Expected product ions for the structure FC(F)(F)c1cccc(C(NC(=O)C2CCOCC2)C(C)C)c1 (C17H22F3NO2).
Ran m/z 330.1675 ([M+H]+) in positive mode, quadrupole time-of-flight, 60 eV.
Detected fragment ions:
109.045 (31) [C7H6F+]
119.029 (5)
133.045 (7)
139.036 (5) [C8H5F2+]
153.052 (4)
159.042 (100) [C8H6F3+]
Collision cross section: 175.8
